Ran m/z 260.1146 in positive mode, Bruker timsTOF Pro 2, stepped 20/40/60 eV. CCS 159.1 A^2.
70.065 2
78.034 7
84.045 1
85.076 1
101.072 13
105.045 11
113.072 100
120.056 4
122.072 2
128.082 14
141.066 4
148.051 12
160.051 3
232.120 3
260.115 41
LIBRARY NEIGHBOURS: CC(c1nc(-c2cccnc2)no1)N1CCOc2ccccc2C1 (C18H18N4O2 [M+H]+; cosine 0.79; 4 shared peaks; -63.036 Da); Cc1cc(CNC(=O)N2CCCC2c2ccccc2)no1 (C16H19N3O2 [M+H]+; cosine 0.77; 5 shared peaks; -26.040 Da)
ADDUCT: [M+H]+
FORMULA: C12H13N5O2
RDBE: 9
SMILES: O=C1NCCCN1Cc1nc(-c2ccccn2)no1
